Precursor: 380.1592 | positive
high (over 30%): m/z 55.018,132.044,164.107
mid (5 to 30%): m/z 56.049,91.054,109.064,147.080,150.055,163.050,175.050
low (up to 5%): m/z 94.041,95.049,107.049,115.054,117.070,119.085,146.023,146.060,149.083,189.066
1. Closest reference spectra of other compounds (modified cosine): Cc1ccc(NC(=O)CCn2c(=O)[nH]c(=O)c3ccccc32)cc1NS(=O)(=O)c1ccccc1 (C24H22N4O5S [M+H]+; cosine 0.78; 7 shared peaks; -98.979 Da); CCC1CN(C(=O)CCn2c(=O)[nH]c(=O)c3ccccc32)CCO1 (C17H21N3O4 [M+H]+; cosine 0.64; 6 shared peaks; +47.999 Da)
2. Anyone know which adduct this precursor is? [M+H]+
3. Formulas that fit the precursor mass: C15H22N7O3P (-0.7 ppm), C18H25ClF3NO2 (-1.8 ppm), C21H21N3O4 (-3.4 ppm), C12H28F2N3O4PS (+3.4 ppm), C17H17N9O2 (+3.7 ppm); 50 CHNOPSFCl formulas within 5 ppm
4. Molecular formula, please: C21H21N3O4
5. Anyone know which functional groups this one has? amide; methoxy; benzene ring; pyrimidine
6. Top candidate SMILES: O(C)c1cccc(C2(NC(=O)CCn3c(=O)[nH]c(=O)c4ccccc43)CC2)c1
7. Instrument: Orbitrap ID-X
8. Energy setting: NCE 60%
